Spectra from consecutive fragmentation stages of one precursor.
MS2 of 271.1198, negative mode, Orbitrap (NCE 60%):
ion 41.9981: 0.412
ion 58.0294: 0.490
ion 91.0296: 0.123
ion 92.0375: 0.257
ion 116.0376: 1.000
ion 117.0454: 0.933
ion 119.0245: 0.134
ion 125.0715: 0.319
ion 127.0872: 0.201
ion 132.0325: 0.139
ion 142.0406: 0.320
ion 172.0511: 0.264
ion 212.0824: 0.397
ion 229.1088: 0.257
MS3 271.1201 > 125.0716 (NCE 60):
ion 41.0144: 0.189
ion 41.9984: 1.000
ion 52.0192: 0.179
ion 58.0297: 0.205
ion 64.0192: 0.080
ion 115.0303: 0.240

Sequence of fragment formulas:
C14H15N4O2- -(C8H6N2O)-> C6H9N2O-
- Precursor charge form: [M-H]-
- So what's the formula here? C14H16N4O2
- Putative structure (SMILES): CC(=O)NC1CCN(C(=O)c2ccc3nc[nH]c3c2)C1
